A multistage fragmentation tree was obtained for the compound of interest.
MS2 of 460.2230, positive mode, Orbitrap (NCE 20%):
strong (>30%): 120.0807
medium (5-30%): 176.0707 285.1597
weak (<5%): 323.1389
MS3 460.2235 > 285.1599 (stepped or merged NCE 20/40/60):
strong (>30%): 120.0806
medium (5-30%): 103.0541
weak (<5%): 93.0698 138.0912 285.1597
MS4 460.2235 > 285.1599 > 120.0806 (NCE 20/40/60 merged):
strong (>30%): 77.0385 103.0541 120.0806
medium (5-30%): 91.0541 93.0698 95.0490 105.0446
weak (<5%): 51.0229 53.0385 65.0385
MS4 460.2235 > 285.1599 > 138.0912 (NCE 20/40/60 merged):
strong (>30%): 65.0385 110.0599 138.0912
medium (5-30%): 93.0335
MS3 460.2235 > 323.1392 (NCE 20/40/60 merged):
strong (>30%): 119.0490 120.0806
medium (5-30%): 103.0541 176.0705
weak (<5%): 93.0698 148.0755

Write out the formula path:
C27H30N3O4+ -(C10H9NO2)-> C17H21N2O2+ -(C9H11NO2)-> C8H10N+
C27H30N3O4+ -(C10H9NO2)-> C17H21N2O2+ -(C9H9NO)-> C8H12NO+
C27H30N3O4+ -(C8H11NO)-> C19H19N2O3+
ADDUCT	[M+H]+
FORMULA	C27H29N3O4
SMILES	CCOc1ccc(NC(=O)C(Cc2ccccc2)NC(=O)CNC(=O)c2ccc(C)cc2)cc1
